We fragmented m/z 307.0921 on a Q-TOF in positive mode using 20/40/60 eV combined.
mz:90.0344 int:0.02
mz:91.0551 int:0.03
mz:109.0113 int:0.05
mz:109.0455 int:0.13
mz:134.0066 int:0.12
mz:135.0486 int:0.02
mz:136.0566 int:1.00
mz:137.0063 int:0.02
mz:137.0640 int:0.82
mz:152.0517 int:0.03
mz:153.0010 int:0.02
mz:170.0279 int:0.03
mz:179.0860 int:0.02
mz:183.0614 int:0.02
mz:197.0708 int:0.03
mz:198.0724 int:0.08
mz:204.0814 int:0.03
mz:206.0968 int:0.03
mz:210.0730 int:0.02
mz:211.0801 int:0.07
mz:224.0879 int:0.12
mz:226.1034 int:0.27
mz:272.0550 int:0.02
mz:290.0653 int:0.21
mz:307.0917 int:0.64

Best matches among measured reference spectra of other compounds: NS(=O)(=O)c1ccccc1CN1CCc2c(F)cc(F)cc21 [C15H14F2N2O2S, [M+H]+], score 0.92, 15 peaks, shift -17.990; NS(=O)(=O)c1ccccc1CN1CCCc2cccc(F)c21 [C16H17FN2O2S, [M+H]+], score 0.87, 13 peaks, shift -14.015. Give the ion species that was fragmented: [M+H]+. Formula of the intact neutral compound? C15H15FN2O2S. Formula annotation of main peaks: 290.0653 C15H13FNO2S+; 226.1034 C15H13FN+; 224.0879 C15H11FN+; 136.0566 C8H7FN+; 109.0455 C7H6F+. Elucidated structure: NS(=O)(=O)c1ccccc1CN1CCc2c(F)cccc21.
